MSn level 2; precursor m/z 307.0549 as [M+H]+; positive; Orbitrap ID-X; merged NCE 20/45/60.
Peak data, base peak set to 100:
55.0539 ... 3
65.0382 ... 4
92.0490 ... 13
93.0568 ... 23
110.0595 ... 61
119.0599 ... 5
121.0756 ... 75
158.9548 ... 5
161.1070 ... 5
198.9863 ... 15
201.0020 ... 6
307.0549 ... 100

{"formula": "C13H15BrN4", "rdbe": "8", "groups": "tertiary amine, pyridine, pyrazole, aryl bromide", "smiles": "Brc1cnn(CC2CN(Cc3ccccn3)C2)c1"}
